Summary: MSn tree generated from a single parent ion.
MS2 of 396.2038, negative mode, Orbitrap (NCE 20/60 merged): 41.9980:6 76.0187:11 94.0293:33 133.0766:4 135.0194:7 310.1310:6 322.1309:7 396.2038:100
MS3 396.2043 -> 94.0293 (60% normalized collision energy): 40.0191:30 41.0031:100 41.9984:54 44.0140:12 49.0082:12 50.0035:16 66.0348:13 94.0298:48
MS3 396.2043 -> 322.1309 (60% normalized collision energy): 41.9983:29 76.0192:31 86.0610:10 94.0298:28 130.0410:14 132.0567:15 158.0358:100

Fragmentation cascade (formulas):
C21H26N5O3- -(C4H10O)-> C17H16N5O2-
{"adduct": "[M-H]-", "formula": "C21H27N5O3", "smiles": "C1CN(c2ccc(C(=O)Nc3ccc(N4CC(C)OC(C)C4)nc3)cn2)CCO1"}
